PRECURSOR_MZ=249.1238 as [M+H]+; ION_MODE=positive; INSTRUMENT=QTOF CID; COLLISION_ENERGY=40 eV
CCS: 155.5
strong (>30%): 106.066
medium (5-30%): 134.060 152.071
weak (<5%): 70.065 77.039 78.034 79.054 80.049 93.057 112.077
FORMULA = C13H16N2O3
SMILES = O=C(O)C1CCCN1C(=O)CCc1ccncc1
